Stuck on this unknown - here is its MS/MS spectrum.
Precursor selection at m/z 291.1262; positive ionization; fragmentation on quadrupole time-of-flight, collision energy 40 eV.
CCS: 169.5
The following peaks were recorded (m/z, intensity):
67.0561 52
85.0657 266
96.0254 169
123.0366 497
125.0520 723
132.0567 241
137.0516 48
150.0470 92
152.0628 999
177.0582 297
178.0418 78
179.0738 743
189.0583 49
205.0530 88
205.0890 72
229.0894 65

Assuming [M+H]+, what neutral mass results? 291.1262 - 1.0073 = 290.1189 Da.
Mass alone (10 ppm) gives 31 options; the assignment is C14H15FN4O2, error +3.5 ppm, RDBE 9.
Fragment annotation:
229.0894 C12H10FN4+, loss of C2H6O2
205.0890 C10H10FN4+, loss of C4H6O2
205.0530 C9H6FN4O+, loss of C5H10O
189.0583 C9H6FN4+, loss of C5H10O2
179.0738 C8H8FN4+, loss of C6H8O2
177.0582 C8H6FN4+, loss of C6H10O2
96.0254 C5H3FN+, loss of C9H13N3O2
85.0657 C5H9O+, loss of C9H7FN4O
67.0561 C5H7+, loss of C9H9FN4O2
Here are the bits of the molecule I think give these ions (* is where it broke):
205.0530 *C(=O)Nc1cnn(-c2ncccc2F)c1
179.0738 *Nc1cnn(-c2ncccc2F)c1
177.0582 *Nc1cnn(-c2ncccc2F)c1
96.0254 *c1ncccc1F
Answer: C14H15FN4O2, c1(NC(=O)C2CCOCC2)cnn(-c2ncccc2F)c1
